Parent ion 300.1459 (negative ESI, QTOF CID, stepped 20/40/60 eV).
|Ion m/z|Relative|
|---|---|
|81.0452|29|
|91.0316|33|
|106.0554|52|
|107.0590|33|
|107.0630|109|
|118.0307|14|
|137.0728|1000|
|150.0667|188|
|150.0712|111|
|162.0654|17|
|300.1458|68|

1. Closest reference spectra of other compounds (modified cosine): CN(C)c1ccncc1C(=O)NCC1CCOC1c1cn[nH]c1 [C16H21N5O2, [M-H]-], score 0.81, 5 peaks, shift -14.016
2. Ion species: [M-H]-
3. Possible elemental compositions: C10H20ClN9 (+0.5 ppm), C15H27NOS2 (-0.8 ppm), C11H24FNO7 (-1.7 ppm), C15H19N5O2 (-2.3 ppm), C15H24FNO2S (+6.6 ppm); 21 CHNOPSFCl formulas within 10 ppm
4. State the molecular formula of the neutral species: C15H19N5O2
5. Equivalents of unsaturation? 9
6. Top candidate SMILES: C1(c2cn[nH]c2)OCCC1CNC(=O)c1cnc(C)nc1C
7. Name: 2,4-dimethyl-N-{[(2S,3R)-2-(1H-pyrazol-4-yl)oxolan-3-yl]methyl}pyrimidine-5-carboxamide
